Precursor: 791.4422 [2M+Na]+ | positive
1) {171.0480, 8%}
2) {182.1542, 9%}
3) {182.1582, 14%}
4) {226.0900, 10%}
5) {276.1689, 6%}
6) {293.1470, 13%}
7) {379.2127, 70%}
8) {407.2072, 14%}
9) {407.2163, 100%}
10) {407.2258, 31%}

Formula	C20H28N6O2
Groups	amide; tertiary amine; benzene ring; morpholine
Smiles	CC(NC(=O)Cn1nnc(-c2ccccc2)n1)C1(N2CCOCC2)CCCC1
Instrument	Bruker timsTOF Pro 2
Collision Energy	stepped 20/40/60 eV
Ccs	283.2
